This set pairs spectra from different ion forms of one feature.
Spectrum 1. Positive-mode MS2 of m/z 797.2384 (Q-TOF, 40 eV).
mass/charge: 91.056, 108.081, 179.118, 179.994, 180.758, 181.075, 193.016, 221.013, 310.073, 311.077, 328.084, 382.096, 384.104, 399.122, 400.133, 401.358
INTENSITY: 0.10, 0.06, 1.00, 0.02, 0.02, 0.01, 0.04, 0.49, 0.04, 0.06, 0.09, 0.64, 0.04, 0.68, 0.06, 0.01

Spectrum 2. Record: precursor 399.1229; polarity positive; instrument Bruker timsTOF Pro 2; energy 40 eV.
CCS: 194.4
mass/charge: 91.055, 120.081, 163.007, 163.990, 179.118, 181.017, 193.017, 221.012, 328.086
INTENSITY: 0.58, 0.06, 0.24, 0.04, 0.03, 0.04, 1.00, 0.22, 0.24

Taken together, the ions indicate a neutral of 398.1156 from 797.2384 as [2M+H]+; 398.1156 from 399.1229 as [M+H]+.
1. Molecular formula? C20H19ClN4O3
2. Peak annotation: from the [2M+H]+ precursor, 399.122 C20H20ClN4O3+, 382.096 C20H17ClN3O3+, 179.118 C10H15N2O+, 108.081 C7H10N+, 91.056 C7H7+
3. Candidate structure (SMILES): NC(=O)CCN(Cc1ccccc1)C(=O)Cn1cnc2cc(Cl)ccc2c1=O
